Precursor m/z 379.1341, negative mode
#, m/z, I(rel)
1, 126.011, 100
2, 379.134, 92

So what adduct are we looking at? [M-H]-. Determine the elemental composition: C21H21ClN4O. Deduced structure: Cc1cnn(C2CCCc3ccccc32)c1NC(=O)Cc1ccc(Cl)cn1. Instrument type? Bruker timsTOF Pro 2. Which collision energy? 20 eV. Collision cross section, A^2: 192.4.
